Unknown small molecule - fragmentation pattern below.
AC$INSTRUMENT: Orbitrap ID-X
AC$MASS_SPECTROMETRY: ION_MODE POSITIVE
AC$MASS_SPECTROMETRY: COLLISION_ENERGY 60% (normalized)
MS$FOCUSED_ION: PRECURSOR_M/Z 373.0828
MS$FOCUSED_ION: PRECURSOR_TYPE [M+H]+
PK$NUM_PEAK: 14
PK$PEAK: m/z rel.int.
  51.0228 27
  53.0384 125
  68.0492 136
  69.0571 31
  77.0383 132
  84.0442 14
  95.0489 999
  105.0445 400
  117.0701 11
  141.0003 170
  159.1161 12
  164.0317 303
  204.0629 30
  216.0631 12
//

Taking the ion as [M+H]+, the neutral mass is 373.0828 - 1.0073 = 372.0755 Da.
Elemental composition C16H15F3N2O3S (-0.1 ppm, RDBE 9), picked from 85 formulas within 5 ppm.
Subformula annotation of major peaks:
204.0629 C9H9F3NO+, loss of C7H7NO2S
164.0317 C6H5F3NO+, loss of C10H11NO2S
141.0003 C6H5O2S+, loss of C10H11F3N2O
77.0383 C6H5+, loss of C10H11F3N2O3S; phenyl
69.0571 C4H7N+, loss of C12H9F3NO3S
68.0492 C4H6N+, loss of C12H10F3NO3S
53.0384 C4H5+, loss of C12H11F3N2O3S
Suggested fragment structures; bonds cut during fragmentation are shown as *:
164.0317 *Oc1cc(C(F)(F)F)ccn1
141.0003 *S(=O)(=O)c1ccccc1
77.0383 *c1ccccc1
69.0571 *C1CCN(*)C1
Conclusion: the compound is O=S(=O)(c1ccccc1)N1CCC(Oc2cc(C(F)(F)F)ccn2)C1, formula C16H15F3N2O3S.
